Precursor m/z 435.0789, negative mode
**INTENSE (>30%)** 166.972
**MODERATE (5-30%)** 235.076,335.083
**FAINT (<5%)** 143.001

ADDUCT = [M-H]-
CANDIDATE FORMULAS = C20H21ClN2O5S (+0.5 ppm), C15H21ClF4N2O4S (+3.5 ppm), C19H21F4O3PS (-5.4 ppm), C10H20Cl2F2N10OS (-5.9 ppm); 322 CHNOPSFCl formulas within 10 ppm
FORMULA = C20H21ClN2O5S
FRAGMENTS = 166.972 C8H4ClS-
SMILES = N1(C(=O)CNC(=O)c2sc3ccccc3c2Cl)CC2COCCC2(C(=O)OC)C1
INSTRUMENT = Bruker timsTOF Pro 2
COLLISION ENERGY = 60 eV
CCS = 199.6
